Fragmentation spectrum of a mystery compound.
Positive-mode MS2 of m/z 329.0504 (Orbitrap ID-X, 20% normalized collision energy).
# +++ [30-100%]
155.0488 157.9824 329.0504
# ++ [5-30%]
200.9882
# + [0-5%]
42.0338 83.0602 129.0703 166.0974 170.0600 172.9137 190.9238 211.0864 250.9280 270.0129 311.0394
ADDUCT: [M+H]+
FORMULA: C17H13ClN2OS
SMILES: CC(=NNC(=O)c1cccc2ccccc12)c1ccc(Cl)s1
